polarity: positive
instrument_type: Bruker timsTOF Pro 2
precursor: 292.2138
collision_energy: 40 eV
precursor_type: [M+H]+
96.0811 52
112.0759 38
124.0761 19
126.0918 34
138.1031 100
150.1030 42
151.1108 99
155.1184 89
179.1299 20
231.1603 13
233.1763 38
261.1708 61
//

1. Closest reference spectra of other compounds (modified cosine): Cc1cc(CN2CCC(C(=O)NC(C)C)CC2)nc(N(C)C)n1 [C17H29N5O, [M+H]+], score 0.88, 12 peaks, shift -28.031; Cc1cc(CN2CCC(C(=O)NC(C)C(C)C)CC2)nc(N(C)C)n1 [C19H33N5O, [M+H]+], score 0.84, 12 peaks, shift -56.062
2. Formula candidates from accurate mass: C15H25N5O (+2.1 ppm), C14H30ClN3O (-4.2 ppm), C14H29NO5 (+6.7 ppm), C12H29N5OS (-9.5 ppm); 7 CHNOPSFCl formulas within 10 ppm
3. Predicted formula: C15H25N5O
4. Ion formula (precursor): C15H26N5O+
5. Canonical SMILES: N(C)(C)c1nc(C)cc(CN2CCC(C(=O)NC)CC2)n1
6. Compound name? 1-{[2-(dimethylamino)-6-methylpyrimidin-4-yl]methyl}-N-methylpiperidine-4-carboxamide
